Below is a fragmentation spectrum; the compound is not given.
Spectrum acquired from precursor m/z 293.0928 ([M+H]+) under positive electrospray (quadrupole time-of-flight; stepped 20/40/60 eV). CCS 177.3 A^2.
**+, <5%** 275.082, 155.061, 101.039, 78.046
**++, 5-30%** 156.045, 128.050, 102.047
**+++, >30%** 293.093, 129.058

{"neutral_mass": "292.0848", "precursor_ion": "C17H13N2O3+", "fragments": "156.045 C10H6NO+, 129.058 C9H7N+, 128.050 C9H6N+", "formula": "C17H12N2O3", "rdbe": "13", "groups": "carboxylic acid, amide, benzene ring, pyridine", "smiles": "c1cc(C(=O)O)ccc1NC(=O)c1ccc2ncccc2c1"}
